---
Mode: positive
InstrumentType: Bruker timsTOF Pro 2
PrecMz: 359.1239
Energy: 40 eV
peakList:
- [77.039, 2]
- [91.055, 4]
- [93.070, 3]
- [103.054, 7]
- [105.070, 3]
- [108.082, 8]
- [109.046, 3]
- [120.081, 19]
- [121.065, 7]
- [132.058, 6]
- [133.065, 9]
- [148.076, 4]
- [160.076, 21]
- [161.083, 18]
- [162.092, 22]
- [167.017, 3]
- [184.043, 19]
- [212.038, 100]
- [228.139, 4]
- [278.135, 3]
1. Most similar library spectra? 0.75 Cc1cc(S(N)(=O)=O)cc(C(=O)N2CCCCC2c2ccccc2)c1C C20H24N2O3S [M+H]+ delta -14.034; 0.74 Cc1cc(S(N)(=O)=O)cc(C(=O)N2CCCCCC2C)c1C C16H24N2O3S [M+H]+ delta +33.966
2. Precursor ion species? [M+H]+
3. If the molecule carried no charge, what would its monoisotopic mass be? 358.1163
4. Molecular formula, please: C16H20F2N2O3S
5. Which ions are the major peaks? 212.038 C9H10NO3S+; 162.092 C10H12NO+; 160.076 C10H10NO+
6. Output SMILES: C1CC2(C)C(CN1C(=O)c1cc(S(N)(=O)=O)cc(C)c1C)C2(F)F
7. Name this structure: 3-{7,7-difluoro-6-methyl-3-azabicyclo[4.1.0]heptane-3-carbonyl}-4,5-dimethylbenzene-1-sulfonamide
